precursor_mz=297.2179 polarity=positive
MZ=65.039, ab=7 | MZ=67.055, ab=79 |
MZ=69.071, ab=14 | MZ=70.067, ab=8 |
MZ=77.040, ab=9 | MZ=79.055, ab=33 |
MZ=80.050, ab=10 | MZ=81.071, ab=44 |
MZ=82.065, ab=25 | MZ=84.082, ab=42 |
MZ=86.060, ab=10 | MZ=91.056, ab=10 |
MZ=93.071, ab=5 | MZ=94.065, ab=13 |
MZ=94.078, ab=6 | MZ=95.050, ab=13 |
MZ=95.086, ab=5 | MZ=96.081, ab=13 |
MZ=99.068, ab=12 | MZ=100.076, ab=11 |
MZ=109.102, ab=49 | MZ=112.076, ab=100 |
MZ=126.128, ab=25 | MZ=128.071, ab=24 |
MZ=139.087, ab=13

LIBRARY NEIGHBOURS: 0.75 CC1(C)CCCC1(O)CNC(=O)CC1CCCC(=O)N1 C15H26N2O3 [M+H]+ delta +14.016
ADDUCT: [M+H]+
NEUTRAL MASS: 296.2100
FORMULA: C16H28N2O3
SMILES: COCCC1(CNC(=O)C2(C)CCC(=O)NC2)CCCC1
INSTRUMENT: Bruker timsTOF Pro 2
COLLISION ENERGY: 60 eV
CCS: 169.2
